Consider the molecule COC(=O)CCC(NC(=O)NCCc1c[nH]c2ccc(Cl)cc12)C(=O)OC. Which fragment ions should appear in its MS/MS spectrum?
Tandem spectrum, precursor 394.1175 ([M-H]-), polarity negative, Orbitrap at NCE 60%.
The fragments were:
mz 99.0192 intens 1000 / mz 41.9980 intens 459 = CNO- / mz 111.0191 intens 311 / mz 153.0294 intens 193 / mz 188.0815 intens 176 / mz 82.0291 intens 107 / mz 193.0522 intens 104
